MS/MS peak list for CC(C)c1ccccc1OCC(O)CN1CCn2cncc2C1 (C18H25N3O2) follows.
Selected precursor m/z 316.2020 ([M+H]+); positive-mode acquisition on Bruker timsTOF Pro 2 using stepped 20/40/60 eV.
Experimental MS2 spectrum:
# big peaks (above 30% of base peak)
316.202
# mid-size peaks (5-30%)
81.045 / 83.060 / 95.061 / 108.068 / 122.072 / 136.087
# small peaks (below 5%)
100.076 / 107.061 / 108.056 / 124.087 / 164.118
